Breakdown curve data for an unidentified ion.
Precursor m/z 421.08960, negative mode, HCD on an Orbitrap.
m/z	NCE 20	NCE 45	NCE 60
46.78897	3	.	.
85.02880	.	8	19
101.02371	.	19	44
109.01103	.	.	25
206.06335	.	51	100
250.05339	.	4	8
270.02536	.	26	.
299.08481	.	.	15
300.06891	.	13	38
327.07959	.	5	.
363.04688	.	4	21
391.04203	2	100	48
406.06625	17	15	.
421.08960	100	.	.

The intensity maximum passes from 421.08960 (C19H21N2O5S2-) at low energy to 206.06335 (C11H12NOS-) at high energy.
Determine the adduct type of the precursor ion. [M-H]-. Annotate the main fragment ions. 406.06625 C18H18N2O5S2-; 391.04203 C17H15N2O5S2-; 363.04688 C16H15N2O4S2-; 270.02536 C11H12NO3S2-; 206.06335 C11H12NOS-; 109.01103 C6H5S-. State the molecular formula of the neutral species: C19H22N2O5S2. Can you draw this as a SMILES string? COc1ccc(NS(=O)(=O)c2cc3c(s2)CCN(C(=O)C2CC2)C3)cc1OC. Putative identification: 5-CYCLOPROPANECARBONYL-N-(3,4-DIMETHOXYPHENYL)-4H,5H,6H,7H-THIENO[3,2-C]PYRIDINE-2-SULFONAMIDE.
